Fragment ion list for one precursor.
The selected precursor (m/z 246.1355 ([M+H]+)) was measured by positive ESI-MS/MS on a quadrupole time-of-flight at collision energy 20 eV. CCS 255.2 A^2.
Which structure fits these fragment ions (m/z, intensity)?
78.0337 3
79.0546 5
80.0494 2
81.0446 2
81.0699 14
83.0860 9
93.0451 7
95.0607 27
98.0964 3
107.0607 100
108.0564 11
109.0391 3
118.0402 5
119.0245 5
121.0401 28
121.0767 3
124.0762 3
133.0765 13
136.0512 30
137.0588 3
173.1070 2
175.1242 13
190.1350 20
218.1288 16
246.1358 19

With [M+H]+ as the ion type, we get M = 246.1355 - 1.0073 = 245.1282.
Formula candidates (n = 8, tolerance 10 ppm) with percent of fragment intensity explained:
C12H15N5O +2.3 ppm, 100%
C9H16FN5O2 -2.4 ppm, 70%
C10H20N3O2P -4.4 ppm, 69%
C11H20ClN3O -5.2 ppm, 20%
C7H15F4N5 +7.6 ppm, 17%
Assigned: C12H15N5O; ppm error +2.3; rings + double bonds 8.
Fragments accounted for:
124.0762 C7H10NO+, loss of C5H6N4
98.0964 C6H12N+, loss of C6H4N4O
83.0860 C6H11+, loss of C6H5N5O
81.0699 C6H9+, loss of C6H7N5O
79.0546 C6H7+, loss of C6H9N5O
Substructure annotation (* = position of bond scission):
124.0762 *C(=O)NC1CCCCC1
98.0964 *NC1CCCCC1
83.0860 *C1CCCCC1
81.0699 *C1CCCCC1
Final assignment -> N-cyclohexyl-[1,2,3,4]tetrazolo[1,5-a]pyridine-6-carboxamide, C12H15N5O, N(C(=O)c1ccc2nnnn2c1)C1CCCCC1
